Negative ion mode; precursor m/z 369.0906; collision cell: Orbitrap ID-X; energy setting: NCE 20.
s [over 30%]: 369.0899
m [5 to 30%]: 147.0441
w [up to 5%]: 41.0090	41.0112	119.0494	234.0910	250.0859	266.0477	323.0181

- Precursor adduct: [M-H]-
- Which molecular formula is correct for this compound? C19H18N2O4S
- Major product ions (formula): 234.0910 C16H12NO-
- Substructures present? amide, sulfonamide, benzene ring
- What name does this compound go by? Parecoxib
- Predicted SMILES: c1cccc(-c2noc(C)c2-c2ccc(S(=O)(=O)NC(=O)CC)cc2)c1
